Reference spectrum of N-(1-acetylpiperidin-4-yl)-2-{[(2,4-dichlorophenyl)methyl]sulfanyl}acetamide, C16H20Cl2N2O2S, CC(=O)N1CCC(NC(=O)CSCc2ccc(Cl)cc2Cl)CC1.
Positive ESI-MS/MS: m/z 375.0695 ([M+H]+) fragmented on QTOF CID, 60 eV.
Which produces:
strong (>30%): 158.9770 [C7H5Cl2+]
medium (5-30%): 84.0807 [C5H10N+] 122.9999 [C7H4Cl+] 124.0072 [C7H5Cl+]
weak (<5%): 89.0386 [C7H5+] 98.9998 132.9612
